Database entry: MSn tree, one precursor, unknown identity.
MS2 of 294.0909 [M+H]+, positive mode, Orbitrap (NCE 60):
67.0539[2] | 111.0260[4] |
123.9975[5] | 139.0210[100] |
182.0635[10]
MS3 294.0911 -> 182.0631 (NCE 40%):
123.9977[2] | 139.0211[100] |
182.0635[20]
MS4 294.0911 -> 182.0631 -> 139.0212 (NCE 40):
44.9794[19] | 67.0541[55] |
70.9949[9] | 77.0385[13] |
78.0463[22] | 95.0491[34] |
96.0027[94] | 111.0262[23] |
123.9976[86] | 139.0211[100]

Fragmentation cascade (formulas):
C13H16N3O3S+ -(C4H4N2O2)-> C9H12NOS+ -(C2H5N)-> C7H7OS+
formula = C13H15N3O3S
smiles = CCc1ccc(C(=O)NCCn2cnc(C(=O)O)c2)s1
